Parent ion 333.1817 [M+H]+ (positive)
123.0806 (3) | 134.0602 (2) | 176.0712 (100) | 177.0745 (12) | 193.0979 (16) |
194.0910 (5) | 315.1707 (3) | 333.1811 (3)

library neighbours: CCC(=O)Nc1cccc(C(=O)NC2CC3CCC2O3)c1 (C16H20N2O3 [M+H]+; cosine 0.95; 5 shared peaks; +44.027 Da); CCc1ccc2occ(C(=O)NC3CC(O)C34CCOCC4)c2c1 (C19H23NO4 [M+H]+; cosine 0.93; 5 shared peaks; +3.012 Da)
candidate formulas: C21H23F3 (-2.3 ppm), C18H24N2O4 (+2.5 ppm), C16H21FN6O (-5.0 ppm), C13H22F2N6O2 (-8.4 ppm); 36 CHNOPSFCl formulas within 10 ppm
formula: C18H24N2O4
fragments: 193.0979 C10H13N2O2+; 176.0712 C10H10NO2+; 123.0806 C8H11O+
smiles: CC(=O)Nc1cccc(C(=O)NC2(CC(=O)O)CCCCC2)c1C
instrument: Bruker timsTOF Pro 2
collision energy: 20 eV
ccs: 180.5
